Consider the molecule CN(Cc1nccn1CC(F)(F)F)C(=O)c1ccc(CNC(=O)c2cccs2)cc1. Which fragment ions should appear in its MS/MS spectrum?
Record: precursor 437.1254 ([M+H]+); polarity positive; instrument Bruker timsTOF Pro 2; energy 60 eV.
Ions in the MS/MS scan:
strong (>30%): 110.991
medium (5-30%): 89.039 132.045 163.048 244.043
weak (<5%): 104.050 216.048
